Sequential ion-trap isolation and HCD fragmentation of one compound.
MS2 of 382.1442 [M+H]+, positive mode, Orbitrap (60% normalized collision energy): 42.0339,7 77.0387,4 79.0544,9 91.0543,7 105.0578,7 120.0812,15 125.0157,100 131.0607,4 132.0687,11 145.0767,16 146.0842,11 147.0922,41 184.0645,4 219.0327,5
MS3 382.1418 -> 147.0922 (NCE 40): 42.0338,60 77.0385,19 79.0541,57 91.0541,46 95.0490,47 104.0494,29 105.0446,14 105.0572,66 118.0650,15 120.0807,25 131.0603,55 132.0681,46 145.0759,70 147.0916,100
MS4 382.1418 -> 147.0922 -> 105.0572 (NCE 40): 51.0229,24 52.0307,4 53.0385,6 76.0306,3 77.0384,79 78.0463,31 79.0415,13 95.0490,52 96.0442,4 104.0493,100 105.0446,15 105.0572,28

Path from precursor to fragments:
C20H21ClN5O+ -(C11H10ClN3O)-> C9H11N2+ -(C2H4N)-> C7H7N+
{"formula": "C20H20ClN5O", "smiles": "CN(C)c1ccc(C=NNC(=O)c2ccn(Cc3ccc(Cl)cc3)n2)cc1", "name": "1-(4-chlorobenzyl)-N'-[4-(dimethylamino)benzylidene]-1H-pyrazole-3-carbohydrazide"}
